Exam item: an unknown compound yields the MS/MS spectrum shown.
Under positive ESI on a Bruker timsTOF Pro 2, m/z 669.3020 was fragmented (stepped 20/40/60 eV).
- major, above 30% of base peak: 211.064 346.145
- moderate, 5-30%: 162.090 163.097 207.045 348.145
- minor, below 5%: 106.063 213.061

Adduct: [2M+Na]+
Formula: C17H25NO3S
Smiles: COc1ccc(C)cc1CS(=O)C(C)C(=O)NC1CCCC1
Name: N-cyclopentyl-2-[(2-methoxy-5-methylphenyl)methanesulfinyl]propanamide
